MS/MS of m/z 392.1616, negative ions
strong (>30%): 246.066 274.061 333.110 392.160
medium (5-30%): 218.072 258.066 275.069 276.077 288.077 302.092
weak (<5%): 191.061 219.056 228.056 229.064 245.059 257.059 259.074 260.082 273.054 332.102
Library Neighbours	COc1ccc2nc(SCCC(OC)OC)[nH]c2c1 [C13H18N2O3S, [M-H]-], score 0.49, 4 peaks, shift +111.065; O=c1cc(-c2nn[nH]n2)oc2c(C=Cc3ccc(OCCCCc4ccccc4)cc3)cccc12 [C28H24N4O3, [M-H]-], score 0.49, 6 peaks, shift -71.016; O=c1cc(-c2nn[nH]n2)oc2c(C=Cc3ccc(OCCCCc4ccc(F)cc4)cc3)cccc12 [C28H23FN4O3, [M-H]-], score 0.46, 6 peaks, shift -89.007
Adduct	[M-H]-
Formula	C22H23N3O4
Class	Organoheterocyclic compounds > Diazanaphthalenes > Benzodiazines
Groups	methoxy; aniline nitrogen; benzene ring; pyrimidine; alkyne
Smiles	C#Cc1cccc(Nc2ncnc3cc(OCCOC)c(OCCOC)cc23)c1
Name	Erlotinib
Instrument	Orbitrap ID-X
Collision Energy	merged NCE 20/30/60
